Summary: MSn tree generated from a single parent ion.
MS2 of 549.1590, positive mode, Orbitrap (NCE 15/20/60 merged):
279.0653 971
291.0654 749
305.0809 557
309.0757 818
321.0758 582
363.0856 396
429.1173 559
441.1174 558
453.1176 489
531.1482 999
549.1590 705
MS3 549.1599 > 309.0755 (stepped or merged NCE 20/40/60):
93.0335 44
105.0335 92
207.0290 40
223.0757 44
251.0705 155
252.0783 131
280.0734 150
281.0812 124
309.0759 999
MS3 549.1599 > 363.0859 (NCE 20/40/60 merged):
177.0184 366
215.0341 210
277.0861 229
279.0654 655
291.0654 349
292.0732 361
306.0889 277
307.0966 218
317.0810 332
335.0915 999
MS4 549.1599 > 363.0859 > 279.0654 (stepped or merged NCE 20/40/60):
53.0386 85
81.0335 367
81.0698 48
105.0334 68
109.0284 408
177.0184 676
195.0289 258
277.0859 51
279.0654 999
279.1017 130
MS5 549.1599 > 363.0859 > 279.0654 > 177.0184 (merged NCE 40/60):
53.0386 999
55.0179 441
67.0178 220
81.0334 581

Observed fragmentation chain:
C26H29O13+ -(C8H16O8)-> C18H13O5+
C26H29O13+ -(C5H14O7)-> C21H15O6+ -(C4H4O2)-> C17H11O4+
- What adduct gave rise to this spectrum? [M+H]+
- Molecular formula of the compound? C26H28O13
- Molecule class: Flavonoids / Flavonoid glycosides
- Natural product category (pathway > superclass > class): Shikimates and Phenylpropanoids > Flavonoids > Flavones
- Putative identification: Chrysin 6-C-glucoside 8-C-arabinoside
- Please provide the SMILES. OC1C(c2c(O)c(C3OCC(O)C(O)C3O)c3oc(-c4ccccc4)cc(=O)c3c2O)OC(CO)C(O)C1O
- Literature-reported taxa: Scutellaria baicalensis
